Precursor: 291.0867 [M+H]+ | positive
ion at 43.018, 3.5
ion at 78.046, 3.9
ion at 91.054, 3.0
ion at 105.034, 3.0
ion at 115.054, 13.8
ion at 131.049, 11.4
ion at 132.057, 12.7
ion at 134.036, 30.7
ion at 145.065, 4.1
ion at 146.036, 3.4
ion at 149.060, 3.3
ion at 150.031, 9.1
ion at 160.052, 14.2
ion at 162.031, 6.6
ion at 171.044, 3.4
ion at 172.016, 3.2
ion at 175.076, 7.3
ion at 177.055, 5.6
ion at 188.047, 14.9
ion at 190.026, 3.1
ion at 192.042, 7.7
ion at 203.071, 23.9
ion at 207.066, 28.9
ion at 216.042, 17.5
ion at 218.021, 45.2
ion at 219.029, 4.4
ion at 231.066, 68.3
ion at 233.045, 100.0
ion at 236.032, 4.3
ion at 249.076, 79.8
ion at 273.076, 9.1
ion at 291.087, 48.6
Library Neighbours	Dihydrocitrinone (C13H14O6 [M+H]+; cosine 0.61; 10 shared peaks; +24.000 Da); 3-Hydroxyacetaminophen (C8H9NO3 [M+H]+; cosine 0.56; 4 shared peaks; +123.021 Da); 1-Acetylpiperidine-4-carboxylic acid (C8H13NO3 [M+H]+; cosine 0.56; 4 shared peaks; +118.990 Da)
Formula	C15H14O6
Fragments	249.076 C13H13O5+; 233.045 C12H9O5+; 231.066 C13H11O4+
Np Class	Polyketides; Naphthalenes
Smiles	COc1cc(O)cc2cc3c(c(O)c12)C(=O)CC(C)(O)O3
Name	O8-Demethylfonsecin B
Main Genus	Aspergillus
Instrument	Orbitrap ID-X, MSn scans merged into one pseudo-MS2
Collision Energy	NCE 20/30/40/60 merged
